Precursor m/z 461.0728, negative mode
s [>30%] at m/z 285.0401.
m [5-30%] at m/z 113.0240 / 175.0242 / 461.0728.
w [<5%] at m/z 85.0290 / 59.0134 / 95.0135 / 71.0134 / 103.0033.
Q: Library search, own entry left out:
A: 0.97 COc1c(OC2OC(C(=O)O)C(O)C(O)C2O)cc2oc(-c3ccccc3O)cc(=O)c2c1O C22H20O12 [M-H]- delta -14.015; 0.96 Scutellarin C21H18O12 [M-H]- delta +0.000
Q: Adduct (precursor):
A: [M-H]-
Q: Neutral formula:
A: C21H18O12
Q: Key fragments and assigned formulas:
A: 285.0401 C15H9O6-, 175.0242 C6H7O6-, 113.0240 C5H5O3-, 85.0290 C4H5O2-, 59.0134 C2H3O2-
Q: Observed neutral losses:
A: C6H8O6 (an anhydro-hexuronic acid) to 285.0401
Q: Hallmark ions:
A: 175.0242 = glucuronate minus water; 113.0240 = hexuronic-acid or hexose ring fragment; 59.0134 = acetate or sugar cross-ring ion
Q: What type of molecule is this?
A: Phenylpropanoids and polyketides / Flavonoids
Q: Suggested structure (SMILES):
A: O=C(O)C1OC(Oc2c(-c3ccc(O)cc3)oc3cc(O)cc(O)c3c2=O)C(O)C(O)C1O
Q: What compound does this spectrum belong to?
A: Kaempferol 3-O-glucuronide
Q: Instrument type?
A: Orbitrap ID-X
Q: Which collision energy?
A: NCE 20%
